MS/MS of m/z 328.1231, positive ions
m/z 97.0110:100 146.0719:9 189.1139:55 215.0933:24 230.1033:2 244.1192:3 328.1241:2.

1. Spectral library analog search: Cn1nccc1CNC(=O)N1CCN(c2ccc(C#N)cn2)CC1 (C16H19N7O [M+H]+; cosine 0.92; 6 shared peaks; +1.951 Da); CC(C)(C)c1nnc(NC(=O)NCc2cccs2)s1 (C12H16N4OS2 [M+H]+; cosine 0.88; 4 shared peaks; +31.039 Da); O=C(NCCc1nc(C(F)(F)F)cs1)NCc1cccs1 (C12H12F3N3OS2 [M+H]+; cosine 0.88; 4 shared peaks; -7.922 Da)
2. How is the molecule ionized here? [M+H]+
3. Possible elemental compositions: C16H17N5OS (+1.4 ppm), C13H24ClFNO3P (-2.5 ppm), C13H23F2NO2S2 (+6.1 ppm), C18H15F2N3O (-7.6 ppm), C12H19F2NO7 (+8.8 ppm); 50 CHNOPSFCl formulas within 10 ppm
4. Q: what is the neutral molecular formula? C16H17N5OS
5. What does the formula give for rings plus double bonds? 11
6. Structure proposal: N#Cc1ccnc(N2CCN(C(=O)NCc3cccs3)CC2)c1
7. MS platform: Bruker timsTOF Pro 2
8. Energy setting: 20 eV
9. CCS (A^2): 166.6
